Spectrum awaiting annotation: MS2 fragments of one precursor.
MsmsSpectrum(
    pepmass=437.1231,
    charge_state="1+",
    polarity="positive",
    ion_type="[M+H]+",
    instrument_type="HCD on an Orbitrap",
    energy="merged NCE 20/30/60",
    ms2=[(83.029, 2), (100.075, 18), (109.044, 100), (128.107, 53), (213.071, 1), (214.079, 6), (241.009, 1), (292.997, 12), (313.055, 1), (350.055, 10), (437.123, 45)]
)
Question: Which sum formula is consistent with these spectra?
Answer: C21H26BrFN2O2
Question: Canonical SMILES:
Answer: Fc1ccccc1COc1ccc(Br)cc1CNCCCN1CCOCC1
